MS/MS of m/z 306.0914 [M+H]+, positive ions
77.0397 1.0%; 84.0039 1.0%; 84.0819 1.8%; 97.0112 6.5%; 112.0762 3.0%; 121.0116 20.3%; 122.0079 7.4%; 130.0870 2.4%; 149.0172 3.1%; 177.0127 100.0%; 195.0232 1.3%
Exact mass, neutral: 305.0834
What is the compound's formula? C14H15N3O3S
Suggested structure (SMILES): O=C(O)C1CCN(C(=O)c2cc(-c3cccs3)[nH]n2)CC1
Instrument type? Bruker timsTOF Pro 2
Which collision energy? 40 eV
Collision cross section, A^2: 171.3
